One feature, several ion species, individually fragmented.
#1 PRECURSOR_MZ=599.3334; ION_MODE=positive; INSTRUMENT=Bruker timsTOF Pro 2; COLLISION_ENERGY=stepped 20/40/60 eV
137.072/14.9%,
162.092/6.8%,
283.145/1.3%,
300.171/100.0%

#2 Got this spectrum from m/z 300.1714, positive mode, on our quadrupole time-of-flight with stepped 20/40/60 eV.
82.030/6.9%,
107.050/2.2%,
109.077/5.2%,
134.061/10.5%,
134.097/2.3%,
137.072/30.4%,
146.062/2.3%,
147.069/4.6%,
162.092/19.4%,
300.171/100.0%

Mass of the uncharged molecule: 299.1631 from 599.3334 as [2M+H]+, 299.1641 from 300.1714 as [M+H]+.
- What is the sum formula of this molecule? C17H21N3O2
- Fragment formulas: from the [M+H]+ precursor, 162.092 C10H12NO+, 137.072 C7H9N2O+, 134.061 C8H8NO+, 109.077 C6H9N2+, 82.030 C4H4NO+
- In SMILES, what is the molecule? CCc1nn(C)cc1C(=O)N1CC(C)Oc2cc(C)ccc21
